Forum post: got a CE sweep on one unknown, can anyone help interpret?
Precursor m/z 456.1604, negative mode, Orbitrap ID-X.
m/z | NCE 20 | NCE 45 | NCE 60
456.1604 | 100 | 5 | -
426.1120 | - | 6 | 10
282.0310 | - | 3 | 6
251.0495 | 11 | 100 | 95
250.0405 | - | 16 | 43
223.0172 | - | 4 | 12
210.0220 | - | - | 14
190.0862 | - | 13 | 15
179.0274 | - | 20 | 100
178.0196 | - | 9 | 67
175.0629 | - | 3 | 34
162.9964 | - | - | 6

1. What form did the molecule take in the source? [M-H]-
2. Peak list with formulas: 251.0495 C11H11N2O3S-, 223.0172 C9H7N2O3S-
3. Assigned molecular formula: C23H27N3O5S
4. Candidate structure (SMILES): Cc1c(C(=O)OCC)sc2nc(CN3CCc4cc(OC)c(OC)cc4C3C)[nH]c(=O)c12
